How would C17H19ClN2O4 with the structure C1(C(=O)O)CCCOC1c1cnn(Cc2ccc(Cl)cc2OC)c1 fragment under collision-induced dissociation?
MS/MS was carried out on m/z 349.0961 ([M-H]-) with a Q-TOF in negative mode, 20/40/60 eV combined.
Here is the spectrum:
m/z	rel_int
95.025	4
119.062	12
133.077	2
135.093	8
165.103	4
177.066	3
209.093	100
224.095	2
243.069	4
259.064	2
260.072	3
275.096	2
349.096	62
Collision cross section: 181.8
